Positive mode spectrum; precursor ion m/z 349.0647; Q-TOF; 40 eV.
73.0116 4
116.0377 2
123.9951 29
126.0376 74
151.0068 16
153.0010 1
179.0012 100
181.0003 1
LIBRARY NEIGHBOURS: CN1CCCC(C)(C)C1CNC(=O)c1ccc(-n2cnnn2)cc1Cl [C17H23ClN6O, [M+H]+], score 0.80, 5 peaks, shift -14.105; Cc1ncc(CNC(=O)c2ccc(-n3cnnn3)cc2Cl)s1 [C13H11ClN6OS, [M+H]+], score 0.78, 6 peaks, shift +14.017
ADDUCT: [M+H]+
FORMULA: C14H13ClN6OS
PRECURSOR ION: C14H14ClN6OS+
GROUPS: amide; benzene ring; thiazole; aryl chloride
NAME: 2-chloro-N-[1-(4-methyl-1,3-thiazol-2-yl)ethyl]-4-(1H-1,2,3,4-tetrazol-1-yl)benzamide
SMILES: Cc1csc(C(C)NC(=O)c2ccc(-n3cnnn3)cc2Cl)n1
